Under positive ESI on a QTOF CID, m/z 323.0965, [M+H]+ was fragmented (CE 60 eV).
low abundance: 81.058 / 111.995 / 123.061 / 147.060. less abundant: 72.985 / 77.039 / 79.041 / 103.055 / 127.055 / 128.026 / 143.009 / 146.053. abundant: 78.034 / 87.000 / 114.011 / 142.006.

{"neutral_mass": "322.0884", "precursor_ion": "C16H17ClFN2O2+", "formula": "C16H16ClFN2O2", "smiles": "Cn1cc(Cl)cc1C(=O)N1CC(O)CC1c1cccc(F)c1"}
